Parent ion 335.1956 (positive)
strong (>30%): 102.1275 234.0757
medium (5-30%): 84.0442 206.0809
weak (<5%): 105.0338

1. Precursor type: [M+H]+
2. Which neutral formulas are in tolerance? C16H28F2N2OS (-2.1 ppm), C18H26N2O4 (-2.8 ppm), C18H32ClFS (-4.2 ppm); 13 CHNOPSFCl formulas within 5 ppm
3. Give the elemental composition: C18H26N2O4
4. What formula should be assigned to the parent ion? C18H27N2O4+
5. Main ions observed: 234.0757 C12H12NO4+; 206.0809 C11H12NO3+; 102.1275 C6H16N+; 84.0442 C4H6NO+
6. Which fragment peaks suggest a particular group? 105.0338 = benzoyl
7. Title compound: proglumide
8. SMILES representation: CCCN(CCC)C(=O)C(CCC(=O)O)NC(=O)c1ccccc1
9. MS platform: Orbitrap ID-X
10. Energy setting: 15% (normalized)
